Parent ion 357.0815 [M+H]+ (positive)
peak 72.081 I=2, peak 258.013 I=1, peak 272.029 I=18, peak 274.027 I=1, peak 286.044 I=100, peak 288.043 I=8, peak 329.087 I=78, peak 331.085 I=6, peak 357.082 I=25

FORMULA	C15H21BrN2O3
NEUTRAL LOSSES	CO (carbon monoxide) to 329.087
SMILES	CC1C(=O)NCCCN1CC(O)COc1cccc(Br)c1
INSTRUMENT	Bruker timsTOF Pro 2
COLLISION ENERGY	20 eV
CCS	179.2
